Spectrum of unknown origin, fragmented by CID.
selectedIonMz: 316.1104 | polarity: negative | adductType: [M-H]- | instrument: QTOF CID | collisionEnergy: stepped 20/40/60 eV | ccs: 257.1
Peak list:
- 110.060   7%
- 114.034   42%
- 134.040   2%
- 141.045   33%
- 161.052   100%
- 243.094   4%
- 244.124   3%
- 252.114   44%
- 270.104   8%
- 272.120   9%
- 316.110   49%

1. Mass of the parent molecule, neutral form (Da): 317.1176
2. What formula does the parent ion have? C16H15FN3O3-
3. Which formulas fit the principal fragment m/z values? 252.114 C15H14N3O-; 161.052 C9H6FN2-; 141.045 C9H5N2-
4. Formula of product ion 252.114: C15H14N3O-
5. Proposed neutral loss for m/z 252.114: CHFO2
6. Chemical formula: C16H16FN3O3
7. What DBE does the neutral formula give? 10
8. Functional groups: carboxylic acid, amide, benzene ring, piperidine, pyrazole, aryl fluoride
9. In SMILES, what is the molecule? O=C(O)C1CCCCN1C(=O)c1ccc(-n2cccn2)c(F)c1
